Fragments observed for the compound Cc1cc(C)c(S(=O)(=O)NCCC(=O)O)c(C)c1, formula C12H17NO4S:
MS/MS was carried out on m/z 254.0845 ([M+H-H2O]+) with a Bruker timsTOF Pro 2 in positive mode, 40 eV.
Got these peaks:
strong (>30%): 77.038 [C6H5+] 91.054 119.084 [C9H11+]
medium (5-30%): 95.088 117.071 155.061 166.038
weak (<5%): 90.046
